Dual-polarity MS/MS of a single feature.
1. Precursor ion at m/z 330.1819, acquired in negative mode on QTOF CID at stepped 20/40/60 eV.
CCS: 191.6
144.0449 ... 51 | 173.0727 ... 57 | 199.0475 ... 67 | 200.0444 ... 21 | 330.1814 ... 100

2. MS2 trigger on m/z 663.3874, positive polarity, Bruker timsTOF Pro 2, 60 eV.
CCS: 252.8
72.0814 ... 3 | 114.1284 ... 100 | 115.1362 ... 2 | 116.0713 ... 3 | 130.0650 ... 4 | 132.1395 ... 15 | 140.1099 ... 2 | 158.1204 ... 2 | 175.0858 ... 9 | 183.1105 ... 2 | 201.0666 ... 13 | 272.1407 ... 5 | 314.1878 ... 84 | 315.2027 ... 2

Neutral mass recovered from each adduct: 331.1892 from 330.1819 as [M-H]-; 331.1901 from 663.3874 as [2M+H]+.
1. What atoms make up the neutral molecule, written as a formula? C18H25N3O3
2. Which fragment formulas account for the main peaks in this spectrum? from the [M-H]- precursor, 173.0727 C10H9N2O-; 144.0449 C9H6NO-
3. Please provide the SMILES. CC(C)N(CC(C)(C)O)C(=O)NCc1cc(=O)[nH]c2ccccc12
